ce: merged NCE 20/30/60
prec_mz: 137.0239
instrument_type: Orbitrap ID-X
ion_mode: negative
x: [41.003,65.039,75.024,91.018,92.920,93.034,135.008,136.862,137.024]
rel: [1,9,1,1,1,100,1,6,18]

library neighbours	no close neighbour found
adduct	[M-H]-
neutral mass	138.0317
formula	C7H6O3
fragments	93.034 C6H5O-; 65.039 C5H5-
np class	Shikimates and Phenylpropanoids > Phenolic acids (C6-C1)
name	4-HYDROXYBENZOIC ACID
smiles	c1(O)ccc(C(=O)O)cc1
reported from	Lithospermum erythrorhizon, Olea europaea, Oryza sativa, Vitis vinifera and others
